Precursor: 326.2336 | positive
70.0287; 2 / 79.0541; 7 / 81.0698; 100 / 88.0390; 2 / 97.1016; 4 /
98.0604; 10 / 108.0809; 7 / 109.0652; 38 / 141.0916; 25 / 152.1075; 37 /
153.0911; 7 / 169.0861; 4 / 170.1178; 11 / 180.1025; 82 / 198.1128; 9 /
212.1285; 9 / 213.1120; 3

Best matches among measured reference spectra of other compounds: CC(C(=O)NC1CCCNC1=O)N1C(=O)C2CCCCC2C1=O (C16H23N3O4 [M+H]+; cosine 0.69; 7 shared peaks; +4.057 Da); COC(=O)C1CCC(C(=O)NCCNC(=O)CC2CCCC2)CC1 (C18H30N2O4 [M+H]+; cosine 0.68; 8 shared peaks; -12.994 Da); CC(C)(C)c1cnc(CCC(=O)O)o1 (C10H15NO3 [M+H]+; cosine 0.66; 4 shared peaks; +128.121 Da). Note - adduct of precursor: [M+H]+. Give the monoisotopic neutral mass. 325.2253. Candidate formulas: C18H31NO4 (+3.1 ppm), C16H33F2NOS (+3.8 ppm), C13H32ClN5O2 (+5.8 ppm), C13H29F2N5O2 (-8.0 ppm), C14H33FN3O2P (-9.6 ppm); 13 CHNOPSFCl formulas within 10 ppm. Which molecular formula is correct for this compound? C18H31NO4. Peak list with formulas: 180.1025 C10H14NO2+, 109.0652 C7H9O+, 81.0698 C6H9+. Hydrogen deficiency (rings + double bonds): 4. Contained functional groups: ester; amide; methoxy. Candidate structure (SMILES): COC(=O)C1CCC(C(=O)NCCOC2CCCCCC2)CC1. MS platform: Bruker timsTOF Pro 2. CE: 40 eV. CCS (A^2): 186.0.
